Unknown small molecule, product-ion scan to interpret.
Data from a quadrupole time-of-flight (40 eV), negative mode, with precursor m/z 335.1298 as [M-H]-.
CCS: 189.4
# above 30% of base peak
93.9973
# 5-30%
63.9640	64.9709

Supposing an [M-H]- ion, M works out to 335.1298 + 1.0073 = 336.1371 Da.
Taking C14H20N6O2S from the 62 candidates at 10 ppm (+0.7 ppm error, RDBE 8).
My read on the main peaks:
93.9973 CH4NO2S-, loss of C13H15N5
64.9709 HO2S-, loss of C14H18N6
63.9640 O2S-, loss of C14H19N6
Give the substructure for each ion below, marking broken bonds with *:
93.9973 *S(=O)(=O)NC
Our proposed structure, n1nc(-n2nc(C)cc2C)ccc1N1CCC(S(=O)(=O)NC)C1, matches the formula C14H20N6O2S.
